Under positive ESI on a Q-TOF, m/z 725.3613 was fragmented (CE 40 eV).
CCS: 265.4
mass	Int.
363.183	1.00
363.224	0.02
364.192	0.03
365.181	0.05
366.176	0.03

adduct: [2M+H]+
neutral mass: 362.1761
formula: C20H27ClN2O2
precursor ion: C40H55Cl2N4O4+
fragments: 363.183 C20H28ClN2O2+
